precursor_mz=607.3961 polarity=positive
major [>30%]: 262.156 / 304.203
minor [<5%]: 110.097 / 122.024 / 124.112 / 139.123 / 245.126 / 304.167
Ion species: [2M+H]+. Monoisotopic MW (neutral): 303.1947. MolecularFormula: C17H25N3O2. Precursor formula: C34H51N6O4+. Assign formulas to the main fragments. 304.203 C17H26N3O2+; 262.156 C14H20N3O2+; 124.112 C8H14N+. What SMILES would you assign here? CC(C)Oc1cncc(C(=O)N2CCC3(CCCNC3)C2)c1. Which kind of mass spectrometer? Bruker timsTOF Pro 2. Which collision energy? 20/40/60 eV combined. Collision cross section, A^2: 290.2.
